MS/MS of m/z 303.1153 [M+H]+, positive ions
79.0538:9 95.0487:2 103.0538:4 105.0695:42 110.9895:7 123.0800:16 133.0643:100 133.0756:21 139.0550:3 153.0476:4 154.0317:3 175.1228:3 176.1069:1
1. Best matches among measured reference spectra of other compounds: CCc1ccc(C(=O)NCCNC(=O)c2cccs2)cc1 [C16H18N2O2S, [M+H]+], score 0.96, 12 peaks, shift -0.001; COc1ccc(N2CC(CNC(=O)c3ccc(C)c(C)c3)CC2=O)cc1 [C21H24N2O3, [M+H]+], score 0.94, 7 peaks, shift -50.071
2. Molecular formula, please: C16H18N2O2S
3. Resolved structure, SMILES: Cc1ccc(C(=O)NCCNC(=O)c2cccs2)cc1C
4. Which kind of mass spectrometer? Orbitrap ID-X
5. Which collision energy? NCE 60%
